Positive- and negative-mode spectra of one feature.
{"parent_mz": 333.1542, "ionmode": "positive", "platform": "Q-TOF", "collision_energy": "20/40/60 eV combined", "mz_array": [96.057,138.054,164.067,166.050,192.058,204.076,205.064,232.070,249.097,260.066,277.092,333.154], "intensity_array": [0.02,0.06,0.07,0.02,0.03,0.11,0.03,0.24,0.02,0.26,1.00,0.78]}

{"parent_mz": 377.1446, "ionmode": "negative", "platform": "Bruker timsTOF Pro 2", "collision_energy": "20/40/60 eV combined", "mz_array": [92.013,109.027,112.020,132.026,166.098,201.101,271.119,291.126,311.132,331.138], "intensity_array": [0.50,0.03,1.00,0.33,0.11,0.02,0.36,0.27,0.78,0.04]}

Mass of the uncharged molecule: 332.1469 from 333.1542 as [M+H]+; 332.1464 from 377.1446 as [M+HCOO]-.
{"formula": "C14H19F3N4O2", "fragments": "from the [M+HCOO]- precursor, 311.132 C14H17F2N4O2-; 271.119 C14H15N4O2-; 132.026 C5H4F2NO-; 112.020 C5H3FNO-; 92.013 C5H2NO-", "name": "(3S,4S)-1-[6-(2-methylpropoxy)pyrazin-2-yl]-4-(trifluoromethyl)pyrrolidine-3-carboxamide", "smiles": "CC(C)COc1cncc(N2CC(C(N)=O)C(C(F)(F)F)C2)n1"}
